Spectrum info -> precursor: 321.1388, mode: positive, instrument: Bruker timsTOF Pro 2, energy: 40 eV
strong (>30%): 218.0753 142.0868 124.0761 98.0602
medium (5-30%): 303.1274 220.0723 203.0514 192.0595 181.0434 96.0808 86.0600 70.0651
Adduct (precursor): [M+H]+
Candidate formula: C15H20N4O2S
Tentative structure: CCc1cc2c(NCC(O)CN3CCCC3=O)ncnc2s1
Proposed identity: 1-[3-({6-ethylthieno[2,3-d]pyrimidin-4-yl}amino)-2-hydroxypropyl]pyrrolidin-2-one
